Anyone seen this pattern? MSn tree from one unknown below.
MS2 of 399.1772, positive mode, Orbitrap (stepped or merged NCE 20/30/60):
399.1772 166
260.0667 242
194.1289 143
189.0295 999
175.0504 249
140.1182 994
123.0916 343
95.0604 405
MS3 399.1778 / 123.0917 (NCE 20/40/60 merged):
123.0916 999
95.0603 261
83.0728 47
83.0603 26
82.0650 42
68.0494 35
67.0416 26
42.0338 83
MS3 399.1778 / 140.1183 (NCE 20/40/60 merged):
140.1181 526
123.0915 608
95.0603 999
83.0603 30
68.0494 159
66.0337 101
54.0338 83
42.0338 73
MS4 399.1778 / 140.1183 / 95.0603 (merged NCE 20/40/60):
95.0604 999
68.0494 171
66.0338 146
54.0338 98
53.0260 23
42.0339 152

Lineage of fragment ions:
C19H23N6O4+, minus C12H12N4O4 gives C7H11N2+
C19H23N6O4+, minus C12H9N3O4 gives C7H14N3+, minus C2H7N gives C5H7N2+
Question: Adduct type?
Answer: [M+H]+
Question: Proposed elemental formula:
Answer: C19H22N6O4
Question: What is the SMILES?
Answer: Cc1[nH]ncc1CCCNC(=O)CCNC(=O)c1cc2cccc([N+](=O)[O-])c2[nH]1
